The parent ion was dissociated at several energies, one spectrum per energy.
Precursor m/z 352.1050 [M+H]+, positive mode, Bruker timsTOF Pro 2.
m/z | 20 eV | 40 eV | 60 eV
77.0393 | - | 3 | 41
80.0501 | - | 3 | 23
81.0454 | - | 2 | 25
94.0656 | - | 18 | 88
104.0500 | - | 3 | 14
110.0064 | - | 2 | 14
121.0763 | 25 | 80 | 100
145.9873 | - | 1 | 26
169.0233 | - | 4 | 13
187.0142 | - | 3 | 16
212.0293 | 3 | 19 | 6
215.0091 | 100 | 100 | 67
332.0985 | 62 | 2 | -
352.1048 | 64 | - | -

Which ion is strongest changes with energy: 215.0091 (C8H5F2N2OS+) at the low end, 121.0763 (C7H9N2+) at the high end.
Q: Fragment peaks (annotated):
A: 332.0985 C15H15FN5OS+; 215.0091 C8H5F2N2OS+; 212.0293 C8H7FN3OS+; 187.0142 C7H5F2N2S+; 169.0233 C7H6FN2S+; 121.0763 C7H9N2+; 104.0500 C7H6N+; 94.0656 C6H8N+
Q: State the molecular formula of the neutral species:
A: C15H15F2N5OS
Q: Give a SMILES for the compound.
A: Cn1nc(C(F)F)c2cc(C(=O)NC3CCc4[nH]ncc4C3)sc21
